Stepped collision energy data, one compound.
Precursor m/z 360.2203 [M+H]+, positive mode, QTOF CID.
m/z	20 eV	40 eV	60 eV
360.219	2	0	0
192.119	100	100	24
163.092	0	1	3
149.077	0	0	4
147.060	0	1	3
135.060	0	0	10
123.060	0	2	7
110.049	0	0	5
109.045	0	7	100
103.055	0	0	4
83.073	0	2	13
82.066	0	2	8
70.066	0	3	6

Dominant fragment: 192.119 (C12H15FN+) at low energy, 109.045 (C7H6F+) at high energy.
Q: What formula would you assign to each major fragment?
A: 192.119 C12H15FN+; 109.045 C7H6F+; 83.073 C5H9N+
Q: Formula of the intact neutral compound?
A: C19H26FN5O
Q: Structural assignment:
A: Fc1cccc(CC2CCCN2Cc2nnnn2CC2CCOCC2)c1
